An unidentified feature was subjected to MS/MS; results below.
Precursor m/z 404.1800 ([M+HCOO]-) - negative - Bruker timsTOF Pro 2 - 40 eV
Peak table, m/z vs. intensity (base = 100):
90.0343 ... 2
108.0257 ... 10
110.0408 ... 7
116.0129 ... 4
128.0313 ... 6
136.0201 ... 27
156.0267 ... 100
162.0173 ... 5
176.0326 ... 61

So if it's [M+HCOO]-, the molecule itself is 404.1800 - 44.9982 = 359.1818 Da.
Mass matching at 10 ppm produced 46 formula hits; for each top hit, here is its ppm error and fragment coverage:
C15H21N9O2 -0.1 ppm, 92%
C17H24F3N3O2 -0.7 ppm, 100%
C20H23F2N3O +2.4 ppm, 100%
C20H26FN3S -3.8 ppm, 100%
C13H20F3N9 +6.7 ppm, 100%
Both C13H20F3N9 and C17H24F3N3O2 rationalize the MS/MS pattern to the same extent, and the correct formula is C17H24F3N3O2 (-0.7 ppm, RDBE 6).
Explaining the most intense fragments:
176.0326 C7H5F3NO-, loss of C11H20N2O3
162.0173 C6H3F3NO-, loss of C12H22N2O3
156.0267 C7H4F2NO-, loss of C11H21FN2O3
136.0201 C7H3FNO-, loss of C11H22F2N2O3
128.0313 C6H4F2N-, loss of C12H21FN2O4
116.0129 C7H2NO-, loss of C11H23F3N2O3
The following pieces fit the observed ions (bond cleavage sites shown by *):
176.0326 *Cn1cccc(C(F)(F)F)c1=O
162.0173 *n1cccc(C(F)(F)F)c1=O
Final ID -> CC(C)N1CCCC(CNC(=O)Cn2cccc(C(F)(F)F)c2=O)C1 | C17H24F3N3O2
